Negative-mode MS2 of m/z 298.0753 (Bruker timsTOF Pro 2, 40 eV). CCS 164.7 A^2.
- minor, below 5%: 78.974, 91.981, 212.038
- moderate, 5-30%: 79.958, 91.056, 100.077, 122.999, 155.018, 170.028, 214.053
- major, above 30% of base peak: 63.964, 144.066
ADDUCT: [M-H]-
FORMULA: C13H17NO5S
NAME: 2-(4-phenylmethanesulfonylmorpholin-2-yl)acetic acid
SMILES: C1(CC(=O)O)CN(S(=O)(=O)Cc2ccccc2)CCO1
